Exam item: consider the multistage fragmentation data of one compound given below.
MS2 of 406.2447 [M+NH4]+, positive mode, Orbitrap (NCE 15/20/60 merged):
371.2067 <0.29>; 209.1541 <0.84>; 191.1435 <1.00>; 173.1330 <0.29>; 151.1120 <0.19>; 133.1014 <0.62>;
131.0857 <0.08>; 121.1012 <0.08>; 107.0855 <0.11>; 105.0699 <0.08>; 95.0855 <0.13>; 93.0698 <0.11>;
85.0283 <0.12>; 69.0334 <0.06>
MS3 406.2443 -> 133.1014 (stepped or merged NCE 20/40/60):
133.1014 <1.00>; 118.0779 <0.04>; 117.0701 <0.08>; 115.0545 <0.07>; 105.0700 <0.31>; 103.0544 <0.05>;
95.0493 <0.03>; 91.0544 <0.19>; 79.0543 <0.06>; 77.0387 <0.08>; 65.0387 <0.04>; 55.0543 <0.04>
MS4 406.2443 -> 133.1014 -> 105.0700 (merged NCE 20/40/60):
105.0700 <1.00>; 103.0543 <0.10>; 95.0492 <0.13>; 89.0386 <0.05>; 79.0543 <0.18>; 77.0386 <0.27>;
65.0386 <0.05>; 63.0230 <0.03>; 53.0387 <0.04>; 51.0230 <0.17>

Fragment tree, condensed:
C19H36NO8+ -(C9H23NO8)-> C10H13+ -(C2H4)-> C8H9+
Which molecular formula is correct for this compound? C19H32O8
Compound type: Prenol lipids / Terpene glycosides
Candidate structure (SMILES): CC(=O)CCC1=C(C)C(OC2OC(CO)C(O)C(O)C2O)C(O)CC1(C)C
